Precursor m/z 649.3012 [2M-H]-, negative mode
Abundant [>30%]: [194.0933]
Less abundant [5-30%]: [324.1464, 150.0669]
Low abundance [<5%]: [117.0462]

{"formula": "C17H19N5O2", "smiles": "CC1Cc2c(C(=O)NCc3ccc4[nH]cnc4c3)n[nH]c2C(C)O1", "instrument": "Bruker timsTOF Pro 2", "collision_energy": "60 eV", "ccs": "241.6"}
